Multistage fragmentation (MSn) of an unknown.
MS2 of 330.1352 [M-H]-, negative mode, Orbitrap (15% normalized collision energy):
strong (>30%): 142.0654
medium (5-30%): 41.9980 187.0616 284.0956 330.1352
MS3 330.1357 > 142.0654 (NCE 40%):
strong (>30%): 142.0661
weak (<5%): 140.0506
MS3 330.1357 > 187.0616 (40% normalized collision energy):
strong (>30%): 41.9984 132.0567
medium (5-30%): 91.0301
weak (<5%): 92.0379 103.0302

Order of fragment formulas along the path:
C19H16N5O- -(C9H8N4O)-> C10H8N-
C19H16N5O- -(C10H9N)-> C9H7N4O-
FORMULA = C19H17N5O
SMILES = O=C(NCCc1nnc2ccccn12)Nc1cccc2ccccc12
NAME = 1-naphthalen-1-yl-3-[2-([1,2,4]triazolo[4,3-a]pyridin-3-yl)ethyl]urea
